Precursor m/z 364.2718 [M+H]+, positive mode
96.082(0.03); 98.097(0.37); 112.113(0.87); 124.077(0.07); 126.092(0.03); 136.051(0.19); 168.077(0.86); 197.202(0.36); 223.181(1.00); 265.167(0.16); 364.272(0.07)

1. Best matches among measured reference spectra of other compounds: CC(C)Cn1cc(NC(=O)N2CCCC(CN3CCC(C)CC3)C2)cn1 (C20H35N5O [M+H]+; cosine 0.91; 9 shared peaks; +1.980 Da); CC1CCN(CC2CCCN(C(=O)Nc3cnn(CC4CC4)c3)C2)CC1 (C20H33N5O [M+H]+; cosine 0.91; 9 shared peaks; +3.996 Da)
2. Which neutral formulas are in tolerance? C16H34FN5O3 (-0.1 ppm), C17H38N3O3P (-1.5 ppm), C18H38ClN3O2 (-2.0 ppm), C19H33N5O2 (+3.0 ppm), C18H37NO6 (+6.7 ppm); 11 CHNOPSFCl formulas within 10 ppm
3. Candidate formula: C19H33N5O2
4. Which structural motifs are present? methoxy, tertiary amine, urea, piperidine, pyrazole
5. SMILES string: COCCn1cc(NC(=O)N2CCCC(CN3CCC(C)CC3)C2)cn1
6. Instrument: Bruker timsTOF Pro 2
7. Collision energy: 40 eV
8. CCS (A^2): 191.1
